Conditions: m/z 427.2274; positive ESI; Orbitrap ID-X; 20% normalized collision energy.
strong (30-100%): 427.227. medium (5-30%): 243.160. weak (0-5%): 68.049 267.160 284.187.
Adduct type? [M+H]+. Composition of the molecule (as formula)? C22H30N6OS. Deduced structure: Cc1cc(N2CCN(C3CNC(C(=O)N4CCSC4)C3)CC2)n(-c2ccccc2)n1. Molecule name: Teneligliptin.
